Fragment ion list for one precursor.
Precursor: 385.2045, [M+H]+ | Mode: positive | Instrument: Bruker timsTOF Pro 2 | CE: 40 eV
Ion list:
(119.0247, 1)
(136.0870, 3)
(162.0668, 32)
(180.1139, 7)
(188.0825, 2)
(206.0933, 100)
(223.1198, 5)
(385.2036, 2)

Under [M+H]+, neutral M equals 385.2045 - 1.0073 = 384.1972 Da.
Candidates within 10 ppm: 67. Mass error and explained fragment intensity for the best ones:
C18H26F2N4O3 -0.2 ppm, 100%
C14H25FN10S +1.0 ppm, 100%
C13H24N10O4 -2.5 ppm, 100%
C21H25FN4O2 +2.8 ppm, 100%
No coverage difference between C21H25FN4O2 and C13H24N10O4 was observed; formula = C21H25FN4O2 (+2.8 ppm, RDBE 11).
Annotated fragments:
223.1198 C10H15N4O2+, loss of C11H11F
206.0933 C10H12N3O2+, loss of C11H14FN
136.0870 C7H10N3+, loss of C14H16FNO2
Structural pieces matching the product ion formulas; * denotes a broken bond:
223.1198 *NC(=O)Nc1ccc(N2CCOCC2)nc1
206.0933 *C(=O)Nc1ccc(N2CCOCC2)nc1
Candidate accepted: c1(NC(=O)NC2(c3ccc(F)cc3)CCCC2)ccc(N2CCOCC2)nc1, C21H25FN4O2.
